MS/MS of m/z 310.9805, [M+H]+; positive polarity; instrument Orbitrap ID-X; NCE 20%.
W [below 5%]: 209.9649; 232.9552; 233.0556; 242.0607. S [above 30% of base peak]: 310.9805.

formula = C13H8Cl2N2OS
smiles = CSc1cc(-c2ccc(Cl)cc2Cl)[nH]c(=O)c1C#N
